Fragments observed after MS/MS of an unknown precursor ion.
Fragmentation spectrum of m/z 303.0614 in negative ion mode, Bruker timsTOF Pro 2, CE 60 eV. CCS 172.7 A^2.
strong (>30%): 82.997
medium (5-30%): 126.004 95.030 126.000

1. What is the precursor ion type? [M-H]-
2. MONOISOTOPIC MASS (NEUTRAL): 304.0682
3. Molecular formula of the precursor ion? C15H12FN2O2S-
4. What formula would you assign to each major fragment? 95.030 C6H4F-
5. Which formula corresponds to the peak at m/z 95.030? C6H4F-
6. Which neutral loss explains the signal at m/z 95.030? C9H8N2O2S
7. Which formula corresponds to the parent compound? C15H13FN2O2S
8. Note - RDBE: 10
9. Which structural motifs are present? amide; benzene ring; thiophene; aryl fluoride
10. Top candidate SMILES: NC(=O)c1csc(C(=O)NC2CCc3ccc(F)cc32)c1
